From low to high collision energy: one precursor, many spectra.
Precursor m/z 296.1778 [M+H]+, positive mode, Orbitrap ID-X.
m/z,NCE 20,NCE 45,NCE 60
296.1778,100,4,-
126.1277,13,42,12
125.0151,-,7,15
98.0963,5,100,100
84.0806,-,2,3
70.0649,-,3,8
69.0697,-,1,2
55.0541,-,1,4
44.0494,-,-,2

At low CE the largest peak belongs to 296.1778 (C17H27ClNO+); by high CE, 98.0963 (C6H12N+) is largest.
Neutral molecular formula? C17H26ClNO
What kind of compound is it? Benzenoids > Benzene and substituted derivatives > Halobenzenes
Name: Pitolisant
Structure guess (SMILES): Clc1ccc(CCCOCCCN2CCCCC2)cc1
